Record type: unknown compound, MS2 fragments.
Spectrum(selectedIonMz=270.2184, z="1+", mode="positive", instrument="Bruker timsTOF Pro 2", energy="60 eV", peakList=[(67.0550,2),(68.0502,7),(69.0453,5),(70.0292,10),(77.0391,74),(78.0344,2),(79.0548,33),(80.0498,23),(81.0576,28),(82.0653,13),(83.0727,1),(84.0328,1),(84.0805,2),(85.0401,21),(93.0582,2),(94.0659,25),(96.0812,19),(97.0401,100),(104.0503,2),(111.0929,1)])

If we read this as [M+H]+, the neutral should be 270.2184 - 1.0073 = 269.2111 Da.
Note: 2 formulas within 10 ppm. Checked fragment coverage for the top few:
C14H27N3O2 +3.0 ppm, 79%
C7H24FN9O +8.7 ppm, 24%
Best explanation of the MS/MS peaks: C14H27N3O2 (+3.0 ppm, RDBE 3).
Candidate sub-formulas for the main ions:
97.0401 C4H5N2O+, loss of C10H23NO
96.0812 C6H10N+, loss of C8H18N2O2
94.0659 C6H8N+, loss of C8H20N2O2
85.0401 C3H5N2O+, loss of C11H23NO
82.0653 C5H8N+, loss of C9H20N2O2
81.0576 C5H7N+, loss of C9H21N2O2
80.0498 C5H6N+, loss of C9H22N2O2
79.0548 C6H7+, loss of C8H21N3O2
77.0391 C6H5+, loss of C8H23N3O2
Fragment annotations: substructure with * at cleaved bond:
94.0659 *N1CC2CCC2(*)C1
ID: CCC(CC)(CNC(=O)N1CC2CCC2(N)C1)OC  FORMULA: C14H27N3O2
